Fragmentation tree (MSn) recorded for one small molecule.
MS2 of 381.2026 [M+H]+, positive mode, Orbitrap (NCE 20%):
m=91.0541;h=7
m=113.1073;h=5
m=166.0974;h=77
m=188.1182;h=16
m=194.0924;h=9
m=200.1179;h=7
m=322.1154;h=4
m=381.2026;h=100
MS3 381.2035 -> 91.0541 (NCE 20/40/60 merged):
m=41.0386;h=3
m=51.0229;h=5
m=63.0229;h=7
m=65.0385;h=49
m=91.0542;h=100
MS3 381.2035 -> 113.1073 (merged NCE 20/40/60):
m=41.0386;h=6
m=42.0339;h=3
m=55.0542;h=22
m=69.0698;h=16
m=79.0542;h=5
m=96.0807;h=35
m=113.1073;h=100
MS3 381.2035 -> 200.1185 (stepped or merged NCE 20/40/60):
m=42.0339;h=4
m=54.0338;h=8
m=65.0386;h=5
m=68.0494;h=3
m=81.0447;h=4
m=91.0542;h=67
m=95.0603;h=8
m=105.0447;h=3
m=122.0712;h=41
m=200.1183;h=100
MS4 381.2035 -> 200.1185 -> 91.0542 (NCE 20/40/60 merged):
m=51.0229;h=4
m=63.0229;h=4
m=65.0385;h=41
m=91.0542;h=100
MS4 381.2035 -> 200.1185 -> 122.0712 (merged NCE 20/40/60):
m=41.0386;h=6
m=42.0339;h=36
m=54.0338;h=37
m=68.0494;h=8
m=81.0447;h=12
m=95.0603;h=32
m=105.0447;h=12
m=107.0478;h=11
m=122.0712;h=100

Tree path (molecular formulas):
C20H25N6O2+ -(C13H18N6O2)-> C7H7+
C20H25N6O2+ -(C8H11N3O2)-> C12H14N3+ -(C5H7N3)-> C7H7+
C20H25N6O2+ -(C8H11N3O2)-> C12H14N3+ -(C6H6)-> C6H8N3+
- Elemental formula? C20H24N6O2
- Identify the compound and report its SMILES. Cc1cc(NC(=O)Cn2nc3n(c2=O)CCCCC3)n(Cc2ccccc2)n1
